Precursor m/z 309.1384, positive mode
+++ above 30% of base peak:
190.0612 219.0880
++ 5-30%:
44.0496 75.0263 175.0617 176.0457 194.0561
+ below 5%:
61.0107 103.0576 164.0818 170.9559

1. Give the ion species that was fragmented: [M+H]+
2. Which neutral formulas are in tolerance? C15H26Cl2O2 (+0.4 ppm), C14H26ClO3P (+1.0 ppm), C14H20N4O2S (+1.4 ppm), C12H25N2O3PS (-4.0 ppm); 17 CHNOPSFCl formulas within 5 ppm
3. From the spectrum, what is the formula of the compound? C14H20N4O2S
4. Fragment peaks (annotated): 219.0880 C10H11N4O2+; 190.0612 C9H8N3O2+; 175.0617 C8H7N4O+
5. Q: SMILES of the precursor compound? O=C(NCCSC(C)C)c1cnc2c(cnn2C)c1OC
6. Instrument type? Orbitrap ID-X
7. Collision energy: NCE 30%
